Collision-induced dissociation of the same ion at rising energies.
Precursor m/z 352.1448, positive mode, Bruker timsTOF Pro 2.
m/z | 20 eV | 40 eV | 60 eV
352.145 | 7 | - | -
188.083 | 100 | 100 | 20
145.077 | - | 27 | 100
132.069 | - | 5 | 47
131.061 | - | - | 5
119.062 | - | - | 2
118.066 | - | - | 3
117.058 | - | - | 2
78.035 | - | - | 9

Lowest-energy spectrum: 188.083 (C10H10N3O+) on top. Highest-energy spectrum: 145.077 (C9H9N2+) on top.
{"adduct": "[M+H]+", "fragments": "188.083 C10H10N3O+, 145.077 C9H9N2+, 132.069 C8H8N2+", "formula": "C15H21N5O3S", "smiles": "CS(=O)(=O)N1CCN(C(=O)NCCc2cn3ccccc3n2)CC1"}
